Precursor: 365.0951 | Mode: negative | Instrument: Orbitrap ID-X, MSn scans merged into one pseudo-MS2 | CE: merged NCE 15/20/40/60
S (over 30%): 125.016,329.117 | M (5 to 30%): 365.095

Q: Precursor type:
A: [M+Cl]-
Q: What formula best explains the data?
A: C17H19ClN4O
Q: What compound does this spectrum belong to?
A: 2-(4-CHLOROPHENYL)-N-[2-(PIPERIDIN-1-YL)PYRIMIDIN-5-YL]ACETAMIDE
Q: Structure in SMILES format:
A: O=C(Cc1ccc(Cl)cc1)Nc1cnc(N2CCCCC2)nc1
